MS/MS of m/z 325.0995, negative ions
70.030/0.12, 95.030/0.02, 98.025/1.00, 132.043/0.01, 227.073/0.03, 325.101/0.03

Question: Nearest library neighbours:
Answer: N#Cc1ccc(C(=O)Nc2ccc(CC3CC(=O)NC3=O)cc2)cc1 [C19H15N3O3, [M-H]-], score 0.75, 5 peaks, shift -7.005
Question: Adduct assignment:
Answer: [M-H]-
Question: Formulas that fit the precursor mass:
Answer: C18H15FN2O3 (+0.3 ppm), C11H23N2O5PS (+0.8 ppm), C15H20Cl2N4 (+0.8 ppm), C12H16FN6O2P (+3.5 ppm), C18H18ClF3 (+5.7 ppm); 65 CHNOPSFCl formulas within 10 ppm
Question: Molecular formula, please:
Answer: C18H15FN2O3
Question: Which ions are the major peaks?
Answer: 98.025 C4H4NO2-; 70.030 C3H4NO-
Question: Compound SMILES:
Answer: O=C1CC(Cc2ccc(NC(=O)c3cccc(F)c3)cc2)C(=O)N1
Question: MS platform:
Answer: Bruker timsTOF Pro 2
Question: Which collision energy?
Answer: 40 eV
Question: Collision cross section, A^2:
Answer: 182.1
